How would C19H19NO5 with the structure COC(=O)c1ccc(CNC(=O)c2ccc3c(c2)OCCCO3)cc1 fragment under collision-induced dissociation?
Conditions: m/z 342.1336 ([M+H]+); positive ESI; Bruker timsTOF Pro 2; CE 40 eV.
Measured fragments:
[
    77.0388 [3] C6H5+
    91.0545 [4] C7H7+
    118.0414 [3] C8H6O+
    121.0653 [79] C8H9O+
    149.0243 [3] C8H5O3+
    149.0605 [100] C9H9O2+
    176.0708 [3] C10H10NO2+
    177.0550 [21] C10H9O3+
]
CCS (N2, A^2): 189.5
